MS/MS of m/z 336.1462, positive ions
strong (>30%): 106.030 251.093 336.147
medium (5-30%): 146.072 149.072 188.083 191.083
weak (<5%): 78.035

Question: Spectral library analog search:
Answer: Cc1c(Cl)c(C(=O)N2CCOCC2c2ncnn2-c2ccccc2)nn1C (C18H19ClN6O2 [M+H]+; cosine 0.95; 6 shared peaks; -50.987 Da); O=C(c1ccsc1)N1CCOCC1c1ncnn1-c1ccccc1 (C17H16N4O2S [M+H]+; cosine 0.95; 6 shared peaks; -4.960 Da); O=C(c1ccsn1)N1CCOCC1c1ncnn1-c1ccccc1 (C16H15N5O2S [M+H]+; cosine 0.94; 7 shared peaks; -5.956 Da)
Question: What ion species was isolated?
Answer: [M+H]+
Question: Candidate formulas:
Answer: C12H22ClF4N3O (+0.5 ppm), C18H17N5O2 (+2.1 ppm), C15H23F2NO3S (+6.7 ppm), C11H22FN7S2 (+8.1 ppm), C11H22N5O5P (+9.2 ppm); 50 CHNOPSFCl formulas within 10 ppm
Question: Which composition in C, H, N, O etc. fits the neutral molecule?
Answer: C18H17N5O2
Question: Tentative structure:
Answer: O=C(c1cccnc1)N1CCOCC1c1ncnn1-c1ccccc1
Question: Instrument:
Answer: Bruker timsTOF Pro 2
Question: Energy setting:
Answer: 20 eV
Question: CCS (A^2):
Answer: 176.2
